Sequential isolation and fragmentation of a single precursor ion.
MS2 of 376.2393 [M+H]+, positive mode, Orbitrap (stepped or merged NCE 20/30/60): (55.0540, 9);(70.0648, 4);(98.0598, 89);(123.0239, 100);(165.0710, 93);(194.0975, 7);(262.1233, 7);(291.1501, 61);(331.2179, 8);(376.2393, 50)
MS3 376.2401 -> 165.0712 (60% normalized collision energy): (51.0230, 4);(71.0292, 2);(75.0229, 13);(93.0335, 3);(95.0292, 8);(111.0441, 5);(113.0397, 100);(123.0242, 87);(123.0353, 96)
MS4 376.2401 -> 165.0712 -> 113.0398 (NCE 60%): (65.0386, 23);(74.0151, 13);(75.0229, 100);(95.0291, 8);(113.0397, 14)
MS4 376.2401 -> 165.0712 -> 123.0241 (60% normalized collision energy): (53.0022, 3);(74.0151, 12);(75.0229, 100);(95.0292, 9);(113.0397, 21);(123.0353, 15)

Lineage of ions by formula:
C21H31FN3O2+ -(C11H21N3O)-> C10H10FO+ -(C4H4)-> C6H6FO+
C21H31FN3O2+ -(C11H21N3O)-> C10H10FO+ -(C3H6)-> C7H4FO+
FORMULA	C21H30FN3O2
SMILES	NC(=O)C1(N2CCCCC2)CCN(CCCC(=O)c2ccc(F)cc2)CC1
NAME	Pipamperone
